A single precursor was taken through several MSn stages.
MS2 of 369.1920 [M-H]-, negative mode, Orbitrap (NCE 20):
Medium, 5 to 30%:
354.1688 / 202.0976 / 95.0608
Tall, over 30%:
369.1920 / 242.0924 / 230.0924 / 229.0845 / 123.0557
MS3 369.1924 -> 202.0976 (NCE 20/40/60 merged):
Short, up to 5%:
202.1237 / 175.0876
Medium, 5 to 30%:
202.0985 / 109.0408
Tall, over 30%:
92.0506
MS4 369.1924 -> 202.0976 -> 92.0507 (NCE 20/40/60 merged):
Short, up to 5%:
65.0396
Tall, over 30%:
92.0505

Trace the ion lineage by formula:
C20H25N4O3- -(C9H13NO2)-> C11H12N3O- -(C5H6N2O)-> C6H6N-
{"formula": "C20H26N4O3", "smiles": "N(C(=O)CNC(=O)C1CCCCC1)c1c(C)n(C)n(-c2ccccc2)c1=O"}
